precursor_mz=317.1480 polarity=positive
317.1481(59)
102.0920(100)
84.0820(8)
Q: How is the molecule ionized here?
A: [M+H]+
Q: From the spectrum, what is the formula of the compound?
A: C15H19F3N2O2
Q: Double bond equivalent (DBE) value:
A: 6
Q: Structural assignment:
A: CC(NC(=O)N1CCCC1CO)c1ccc(C(F)(F)F)cc1
Q: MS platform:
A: Bruker timsTOF Pro 2
Q: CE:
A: 20 eV
Q: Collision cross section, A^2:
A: 174.7
